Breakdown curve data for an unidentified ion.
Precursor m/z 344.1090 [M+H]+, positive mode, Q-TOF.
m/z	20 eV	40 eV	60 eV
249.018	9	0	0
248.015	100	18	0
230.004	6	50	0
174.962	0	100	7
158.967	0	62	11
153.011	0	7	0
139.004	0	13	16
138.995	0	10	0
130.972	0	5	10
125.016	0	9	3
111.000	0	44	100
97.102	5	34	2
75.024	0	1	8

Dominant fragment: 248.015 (C9H11ClNO3S+) at low energy, 111.000 (C6H4Cl+) at high energy.
Fragments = 248.015 C9H11ClNO3S+; 230.004 C9H9ClNO2S+; 174.962 C6H4ClO2S+; 158.967 C6H4ClOS+; 130.972 C5H4ClS+; 111.000 C6H4Cl+; 97.102 C7H13+
Formula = C16H22ClNO3S
Smiles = CC1CCCCC1N(C)C(=O)CS(=O)(=O)c1ccccc1Cl
